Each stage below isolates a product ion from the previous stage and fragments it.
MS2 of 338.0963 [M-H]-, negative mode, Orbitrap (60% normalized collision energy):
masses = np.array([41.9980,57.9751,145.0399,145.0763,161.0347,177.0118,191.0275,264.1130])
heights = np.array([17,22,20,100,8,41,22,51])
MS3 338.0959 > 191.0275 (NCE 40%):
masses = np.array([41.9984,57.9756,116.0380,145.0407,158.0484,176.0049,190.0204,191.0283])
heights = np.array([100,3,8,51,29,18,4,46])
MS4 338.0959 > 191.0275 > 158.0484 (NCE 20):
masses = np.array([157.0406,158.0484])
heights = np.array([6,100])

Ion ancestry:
C18H16N3O2S- -(C9H9NO)-> C9H7N2OS- -(HS)-> C9H6N2O-
1. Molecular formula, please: C18H17N3O2S
2. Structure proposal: Cc1cccc(C)c1NC(=O)CSc1nc(=O)c2ccccc2[nH]1
